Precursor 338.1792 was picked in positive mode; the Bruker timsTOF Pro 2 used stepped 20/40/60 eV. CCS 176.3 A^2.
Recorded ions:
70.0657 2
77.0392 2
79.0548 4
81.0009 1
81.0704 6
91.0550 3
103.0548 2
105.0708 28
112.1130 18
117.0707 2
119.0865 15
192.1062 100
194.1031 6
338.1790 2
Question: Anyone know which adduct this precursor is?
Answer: [M+H]+
Question: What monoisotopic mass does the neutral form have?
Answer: 337.1712
Question: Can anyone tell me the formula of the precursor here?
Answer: C18H28NO3S+
Question: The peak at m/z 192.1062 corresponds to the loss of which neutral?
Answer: C10H10O
Question: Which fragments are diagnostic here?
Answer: 91.0550 = benzyl/tropylium; 77.0392 = phenyl
Question: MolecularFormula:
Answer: C18H27NO3S
Question: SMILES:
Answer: Cc1ccc(CCC(=O)N(C)C2CCCCC2S(C)(=O)=O)cc1
